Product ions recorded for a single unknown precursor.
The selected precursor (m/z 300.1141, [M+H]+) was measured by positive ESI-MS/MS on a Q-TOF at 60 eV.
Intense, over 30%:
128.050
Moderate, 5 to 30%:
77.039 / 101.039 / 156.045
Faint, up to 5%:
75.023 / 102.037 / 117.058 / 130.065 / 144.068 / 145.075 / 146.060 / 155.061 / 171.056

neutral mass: 299.1059
diagnostic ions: 77.039 = phenyl
formula: C19H13N3O
smiles: O=C(Nc1cccc2ncccc12)c1cccc2cccnc12
